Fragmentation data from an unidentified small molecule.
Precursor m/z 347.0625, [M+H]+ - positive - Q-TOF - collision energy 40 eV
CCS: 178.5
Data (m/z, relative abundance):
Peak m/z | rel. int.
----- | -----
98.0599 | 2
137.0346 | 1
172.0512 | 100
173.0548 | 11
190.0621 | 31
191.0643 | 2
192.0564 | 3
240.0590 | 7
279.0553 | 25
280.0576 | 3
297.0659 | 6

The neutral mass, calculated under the [M+H]+ assumption, is 347.0625 - 1.0073 = 346.0552 Da.
125 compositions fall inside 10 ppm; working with C12H12F2N4O4S (+1.4 ppm; RDBE 8).
Annotated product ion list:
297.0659 C11H13N4O4S+, loss of CF2
240.0590 C10H8F2N3O2+, loss of C2H5NO2S
Possible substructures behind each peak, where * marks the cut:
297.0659 *Oc1cc(-c2noc(C3CCN(C)S3(=O)=O)n2)ccn1
240.0590 *CC(*)c1nc(-c2ccnc(OC(F)F)c2)no1
In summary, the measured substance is CN1CCC(c2nc(-c3ccnc(OC(F)F)c3)no2)S1(=O)=O, of composition C12H12F2N4O4S.
